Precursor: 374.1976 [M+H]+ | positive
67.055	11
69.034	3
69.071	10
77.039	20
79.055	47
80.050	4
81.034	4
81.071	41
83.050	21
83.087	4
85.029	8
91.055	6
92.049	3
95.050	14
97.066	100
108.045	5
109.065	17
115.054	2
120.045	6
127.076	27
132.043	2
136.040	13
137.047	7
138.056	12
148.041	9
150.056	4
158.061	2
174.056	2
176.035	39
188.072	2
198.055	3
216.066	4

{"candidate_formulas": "C12H29F2N7S2 (+2.5 ppm), C17H23F4N5 (+3.7 ppm), C21H27NO5 (+3.8 ppm), C10H29ClN9O2P (+8.8 ppm), C14H32FN3O3S2 (+9.1 ppm); 53 CHNOPSFCl formulas within 10 ppm", "formula": "C21H27NO5", "precursor_ion": "C21H28NO5+", "diagnostic_ions": "77.039 = phenyl", "groups": "amide; benzene ring", "name": "N-(1,3-dioxaindan-5-yl)-N-cyclohexyl-hexahydro-1H-furo[3,4-c]pyran-1-carboxamide", "smiles": "O=C(C1OCC2COCCC21)N(c1ccc2c(c1)OCO2)C1CCCCC1", "instrument": "Bruker timsTOF Pro 2", "collision_energy": "60 eV", "ccs": "189.2"}
